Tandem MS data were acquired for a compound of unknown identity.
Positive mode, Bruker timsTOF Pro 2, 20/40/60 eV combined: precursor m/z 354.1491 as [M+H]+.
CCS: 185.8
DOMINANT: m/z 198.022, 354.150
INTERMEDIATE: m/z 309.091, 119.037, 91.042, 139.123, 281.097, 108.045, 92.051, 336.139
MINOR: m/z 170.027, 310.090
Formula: C16H23N3O4S
Smiles: CCNC(=O)C1CCCN(C(=O)c2cccc(NS(C)(=O)=O)c2)C1
Name: N-ethyl-1-(3-methanesulfonamidobenzoyl)piperidine-3-carboxamide
